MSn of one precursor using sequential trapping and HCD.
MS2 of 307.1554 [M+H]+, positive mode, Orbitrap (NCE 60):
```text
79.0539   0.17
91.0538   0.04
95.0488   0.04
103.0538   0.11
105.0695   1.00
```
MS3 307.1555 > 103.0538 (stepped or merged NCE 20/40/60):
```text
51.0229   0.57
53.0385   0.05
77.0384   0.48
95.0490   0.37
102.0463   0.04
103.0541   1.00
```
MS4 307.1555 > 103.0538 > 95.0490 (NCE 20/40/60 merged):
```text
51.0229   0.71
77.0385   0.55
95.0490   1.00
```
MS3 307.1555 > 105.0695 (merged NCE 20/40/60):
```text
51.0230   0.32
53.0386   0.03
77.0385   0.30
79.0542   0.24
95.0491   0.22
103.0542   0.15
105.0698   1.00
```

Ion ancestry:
C18H19N4O+ -(C10H12N4O)-> C8H7+
C18H19N4O+ -(C10H10N4O)-> C8H9+
- Provide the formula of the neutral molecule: C18H18N4O
- Molecular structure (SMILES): O=c1nc(NCCc2ccccc2)[nH]nc1Cc1ccccc1
